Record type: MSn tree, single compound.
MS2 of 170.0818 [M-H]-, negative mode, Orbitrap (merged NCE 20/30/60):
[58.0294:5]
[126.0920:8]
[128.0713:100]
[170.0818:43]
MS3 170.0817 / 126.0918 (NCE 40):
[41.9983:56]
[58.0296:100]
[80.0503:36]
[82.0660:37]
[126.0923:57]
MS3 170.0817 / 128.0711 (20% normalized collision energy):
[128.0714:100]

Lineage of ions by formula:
C8H12NO3-, minus CO2 gives C7H12NO-
C8H12NO3-, minus C2H2O gives C6H10NO2-
Which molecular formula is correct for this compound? C8H13NO3. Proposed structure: CC(=O)NC1(C(=O)O)CCCC1.
